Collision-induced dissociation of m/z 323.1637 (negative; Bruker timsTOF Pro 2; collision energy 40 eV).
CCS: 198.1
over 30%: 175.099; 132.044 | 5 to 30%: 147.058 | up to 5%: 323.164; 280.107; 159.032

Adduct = [M-H]-
Neutral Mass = 324.1699
Formula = C17H20N6O
Groups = amide, pyridine, imidazole, pyrazole
Smiles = CC(C)n1ncc2cc(NC(=O)C3CCn4cncc4C3)cnc21
